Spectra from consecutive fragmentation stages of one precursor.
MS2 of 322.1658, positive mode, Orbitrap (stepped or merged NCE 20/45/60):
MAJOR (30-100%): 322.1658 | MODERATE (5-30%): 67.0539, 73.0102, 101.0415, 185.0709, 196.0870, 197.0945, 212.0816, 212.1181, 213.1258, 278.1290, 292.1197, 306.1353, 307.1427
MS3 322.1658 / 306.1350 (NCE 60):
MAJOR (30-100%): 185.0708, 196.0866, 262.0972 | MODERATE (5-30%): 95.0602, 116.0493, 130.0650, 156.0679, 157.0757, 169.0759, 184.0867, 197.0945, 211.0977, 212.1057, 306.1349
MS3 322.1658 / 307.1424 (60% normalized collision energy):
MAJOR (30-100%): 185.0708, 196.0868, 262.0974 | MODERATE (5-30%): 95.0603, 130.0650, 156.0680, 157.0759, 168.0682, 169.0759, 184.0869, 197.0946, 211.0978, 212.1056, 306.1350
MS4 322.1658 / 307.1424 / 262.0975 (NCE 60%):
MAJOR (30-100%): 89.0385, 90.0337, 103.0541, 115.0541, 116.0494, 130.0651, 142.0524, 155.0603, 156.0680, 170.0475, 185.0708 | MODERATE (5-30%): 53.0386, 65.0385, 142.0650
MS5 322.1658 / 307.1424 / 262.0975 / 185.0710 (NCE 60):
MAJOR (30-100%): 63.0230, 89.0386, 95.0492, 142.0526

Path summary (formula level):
C18H20N5O+, minus CH4 gives C17H16N5O+
C18H20N5O+, minus CH3 gives C17H17N5O+, minus CH5N2 gives C16H12N3O+, minus C5H3N gives C11H9N2O+
Ion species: [M+H]+
Molecular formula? C18H19N5O
Assigned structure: Cc1ccc(Oc2ccc(Nc3cc(C(C)C)ncn3)cc2)nn1
